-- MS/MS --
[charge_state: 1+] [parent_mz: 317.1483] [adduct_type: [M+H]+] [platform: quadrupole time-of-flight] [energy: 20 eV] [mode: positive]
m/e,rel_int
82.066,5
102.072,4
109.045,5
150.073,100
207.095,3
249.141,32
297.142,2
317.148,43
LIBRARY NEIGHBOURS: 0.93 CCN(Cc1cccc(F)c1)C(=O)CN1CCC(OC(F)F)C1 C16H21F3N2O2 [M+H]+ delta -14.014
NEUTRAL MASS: 316.1399
CANDIDATE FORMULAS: C8H19F3N8S (+1.5 ppm), C15H19F3N2O2 (+3.7 ppm), C12H20N4O6 (+8.7 ppm); 44 CHNOPSFCl formulas within 10 ppm
FORMULA: C15H19F3N2O2
FRAGMENTS: 207.095 C8H13F2N2O2+; 150.073 C6H10F2NO+; 109.045 C4H7F2O+; 102.072 C5H9FN+; 82.066 C5H8N+
SMILES: CN(Cc1ccc(F)cc1)C(=O)CN1CCC(OC(F)F)C1
